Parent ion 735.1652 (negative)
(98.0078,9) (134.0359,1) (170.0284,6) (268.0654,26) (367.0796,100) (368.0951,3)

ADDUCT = [2M-H]-
NEUTRAL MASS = 368.0864
FORMULA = C16H20N2O4S2
FRAGMENTS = 268.0654 C12H14NO4S-; 170.0284 C7H8NO2S-; 98.0078 C4H4NS-
SMILES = C(=O)(O)c1cccc(CS(=O)(=O)NC(C)(CC)c2nc(C)cs2)c1
NAME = 3-({[2-(4-methyl-1,3-thiazol-2-yl)butan-2-yl]sulfamoyl}methyl)benzoic acid
INSTRUMENT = Bruker timsTOF Pro 2
COLLISION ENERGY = 20/40/60 eV combined
CCS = 256.6
